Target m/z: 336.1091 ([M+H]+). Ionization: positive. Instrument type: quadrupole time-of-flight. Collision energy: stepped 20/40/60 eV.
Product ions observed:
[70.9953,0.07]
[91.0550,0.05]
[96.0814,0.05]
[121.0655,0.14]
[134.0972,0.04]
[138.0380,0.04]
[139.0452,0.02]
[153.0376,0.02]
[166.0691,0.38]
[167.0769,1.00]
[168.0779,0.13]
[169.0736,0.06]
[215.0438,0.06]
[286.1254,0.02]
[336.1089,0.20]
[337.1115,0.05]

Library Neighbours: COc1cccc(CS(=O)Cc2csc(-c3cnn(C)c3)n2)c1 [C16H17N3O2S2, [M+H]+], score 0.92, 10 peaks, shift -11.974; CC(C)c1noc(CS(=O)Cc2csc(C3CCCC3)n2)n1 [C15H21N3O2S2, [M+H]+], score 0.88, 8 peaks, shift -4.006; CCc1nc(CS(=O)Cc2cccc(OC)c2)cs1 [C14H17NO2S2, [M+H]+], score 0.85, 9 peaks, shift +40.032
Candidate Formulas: C8H23FN5O2PS2 (+1.0 ppm), C17H21NO2S2 (+1.4 ppm), C11H19Cl2N7O (-3.0 ppm); 67 CHNOPSFCl formulas within 10 ppm
Formula: C17H21NO2S2
Name: 2-cyclopentyl-4-{[(3-methoxyphenyl)methanesulfinyl]methyl}-1,3-thiazole
Smiles: COc1cccc(CS(=O)Cc2csc(C3CCCC3)n2)c1
